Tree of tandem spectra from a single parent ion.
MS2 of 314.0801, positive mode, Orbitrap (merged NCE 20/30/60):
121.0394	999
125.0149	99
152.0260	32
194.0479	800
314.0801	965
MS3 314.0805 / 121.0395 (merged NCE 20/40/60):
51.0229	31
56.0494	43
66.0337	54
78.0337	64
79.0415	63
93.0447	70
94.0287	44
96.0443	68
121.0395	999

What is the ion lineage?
C15H13ClN5O+, minus C9H8ClN3 gives C6H5N2O+
Adduct:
[M+H]+
Elemental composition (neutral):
C15H12ClN5O
Structure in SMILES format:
Cc1nc(C(=O)Nc2cccnc2)nn1-c1cccc(Cl)c1
